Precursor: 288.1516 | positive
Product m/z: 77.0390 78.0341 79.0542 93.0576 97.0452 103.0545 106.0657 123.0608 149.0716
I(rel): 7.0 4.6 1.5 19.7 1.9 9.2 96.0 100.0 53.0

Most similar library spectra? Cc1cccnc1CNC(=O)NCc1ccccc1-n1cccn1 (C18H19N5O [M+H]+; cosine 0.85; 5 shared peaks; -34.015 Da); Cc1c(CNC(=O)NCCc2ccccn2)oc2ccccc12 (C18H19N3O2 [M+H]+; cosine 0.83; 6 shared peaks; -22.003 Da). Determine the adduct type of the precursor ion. [M+H]+. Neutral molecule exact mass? 287.1434. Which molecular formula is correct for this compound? C16H18FN3O. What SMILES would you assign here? Cc1ccc(CNC(=O)NCCc2cccnc2)cc1F. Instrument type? Bruker timsTOF Pro 2. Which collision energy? 40 eV. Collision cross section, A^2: 158.9.
